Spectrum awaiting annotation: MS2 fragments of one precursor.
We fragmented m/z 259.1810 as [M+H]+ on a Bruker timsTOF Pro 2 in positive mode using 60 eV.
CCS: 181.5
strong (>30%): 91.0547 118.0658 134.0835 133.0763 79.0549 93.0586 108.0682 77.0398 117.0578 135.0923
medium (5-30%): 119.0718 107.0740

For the [M+H]+ case the neutral comes to 259.1810 - 1.0073 = 258.1737 Da.
Got 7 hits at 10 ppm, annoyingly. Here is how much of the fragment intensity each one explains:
C16H22N2O +2.0 ppm, 96%
C6H20F2N8O +3.5 ppm, 48%
C9H19FN8 +8.0 ppm, 78%
The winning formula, C16H22N2O, shows a +2.0 ppm deviation and RDBE 7.
Taking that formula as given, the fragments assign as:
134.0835 C8H10N2+, loss of C8H13O
133.0763 C8H9N2+, loss of C8H14O
118.0658 C8H8N+, loss of C8H15NO
108.0682 C6H8N2+, loss of C10H15O
93.0586 C6H7N+, loss of C10H16NO
91.0547 C7H7+, loss of C9H16N2O; benzyl/tropylium
79.0549 C6H7+, loss of C10H16N2O
Parts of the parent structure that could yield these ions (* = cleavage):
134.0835 *Nc1ccc2c(c1)CCN2
133.0763 *Nc1ccc2c(c1)CCN2
118.0658 *c1ccc2c(c1)CCN2
Result: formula C16H22N2O, SMILES C1CNc2ccc(NC(=O)CCC3CCCC3)cc21
